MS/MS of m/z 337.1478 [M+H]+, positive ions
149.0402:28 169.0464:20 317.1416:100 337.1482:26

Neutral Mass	336.1398
Candidate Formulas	C16H18F2N4O2 (+2.2 ppm), C15H23ClF2N2O2 (-3.2 ppm), C9H23F2N4O5P (+9.3 ppm), C21H18F2N2 (-9.8 ppm); 55 CHNOPSFCl formulas within 10 ppm
Formula	C16H18F2N4O2
Groups	amide; benzene ring; piperidine
Smiles	c1cc(C(=O)N2CCCC(c3nc(=O)[nH][nH]3)C2)ccc1C(C)(F)F
Instrument	Bruker timsTOF Pro 2
Collision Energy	20 eV
Ccs	181.1
